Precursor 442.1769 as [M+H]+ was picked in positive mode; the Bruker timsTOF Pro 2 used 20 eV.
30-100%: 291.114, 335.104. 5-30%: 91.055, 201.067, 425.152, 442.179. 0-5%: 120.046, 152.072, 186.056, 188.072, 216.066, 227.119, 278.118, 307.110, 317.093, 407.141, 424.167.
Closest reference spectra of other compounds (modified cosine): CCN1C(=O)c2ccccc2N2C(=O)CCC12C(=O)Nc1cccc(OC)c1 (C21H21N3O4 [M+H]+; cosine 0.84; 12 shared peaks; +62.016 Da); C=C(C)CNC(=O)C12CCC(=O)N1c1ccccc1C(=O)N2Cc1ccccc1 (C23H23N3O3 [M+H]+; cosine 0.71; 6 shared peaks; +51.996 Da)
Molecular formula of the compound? C26H23N3O4
Interpreted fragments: 425.152 C26H21N2O4+; 335.104 C19H15N2O4+; 291.114 C18H15N2O2+; 227.119 C14H15N2O+; 201.067 C11H9N2O2+; 91.055 C7H7+
Name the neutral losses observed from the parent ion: H3N (ammonia) to 425.152
Notable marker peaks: 91.055 = benzyl/tropylium
functional_groups: amide; lactam; methoxy; benzene ring
Which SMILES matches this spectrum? COc1cccc(NC(=O)C23CCC(=O)N2c2ccccc2C(=O)N3Cc2ccccc2)c1
